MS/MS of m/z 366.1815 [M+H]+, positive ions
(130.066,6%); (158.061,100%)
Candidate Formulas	C21H23N3O3 (+0.8 ppm), C17H27F3NO2P (+2.9 ppm), C14H28FN5OS2 (+6.3 ppm), C11H24ClF4N7 (+6.7 ppm), C17H29ClFNO4 (-7.4 ppm); 55 CHNOPSFCl formulas within 10 ppm
Formula	C21H23N3O3
Fragments	158.061 C10H8NO+, 130.066 C9H8N+
Smiles	c1ccc2c(C(=O)N3CCC(NC(=O)c4ccoc4C)CC3)cn(C)c2c1
Instrument	Bruker timsTOF Pro 2
Collision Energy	40 eV
Ccs	193.1
